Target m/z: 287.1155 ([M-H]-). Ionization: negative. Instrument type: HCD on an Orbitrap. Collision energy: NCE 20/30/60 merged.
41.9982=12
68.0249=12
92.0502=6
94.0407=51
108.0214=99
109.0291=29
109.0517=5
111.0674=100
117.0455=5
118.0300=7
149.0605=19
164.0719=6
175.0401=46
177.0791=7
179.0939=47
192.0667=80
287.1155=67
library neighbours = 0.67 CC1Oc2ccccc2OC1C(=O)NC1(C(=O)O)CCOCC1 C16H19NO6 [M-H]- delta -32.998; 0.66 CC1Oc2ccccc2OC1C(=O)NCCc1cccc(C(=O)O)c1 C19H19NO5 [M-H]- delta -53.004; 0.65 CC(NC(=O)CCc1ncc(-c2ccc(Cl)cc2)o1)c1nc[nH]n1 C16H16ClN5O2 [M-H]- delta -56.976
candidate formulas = C9H19F3N4OS (-1.4 ppm), C13H24Cl2F2 (+1.6 ppm), C14H16N4O3 (+1.9 ppm), C9H17ClN8O (+4.8 ppm); 15 CHNOPSFCl formulas within 5 ppm
formula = C14H16N4O3
fragments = 192.0667 C10H10NO3-; 111.0674 C4H7N4-; 94.0407 C4H4N3-
smiles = CC(NC(=O)C1Oc2ccccc2OC1C)c1ncn[nH]1
